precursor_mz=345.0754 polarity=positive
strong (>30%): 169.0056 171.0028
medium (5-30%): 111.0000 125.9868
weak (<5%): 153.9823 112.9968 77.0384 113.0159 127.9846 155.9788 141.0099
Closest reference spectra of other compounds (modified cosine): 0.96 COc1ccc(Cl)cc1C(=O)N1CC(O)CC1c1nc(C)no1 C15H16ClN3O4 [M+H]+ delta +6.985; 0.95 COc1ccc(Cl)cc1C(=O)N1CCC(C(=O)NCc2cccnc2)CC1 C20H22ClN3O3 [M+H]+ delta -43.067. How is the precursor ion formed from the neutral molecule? [M+H]+. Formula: C16H13ClN4O3. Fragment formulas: 169.0056 C8H6ClO2+; 111.0000 C6H4Cl+; 77.0384 C6H5+. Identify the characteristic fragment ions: 77.0384 = phenyl. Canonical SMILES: COc1ccc(Cl)cc1C(=O)NCc1nc(-c2ccccn2)no1. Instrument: Bruker timsTOF Pro 2. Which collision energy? 40 eV. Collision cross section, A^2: 186.5.
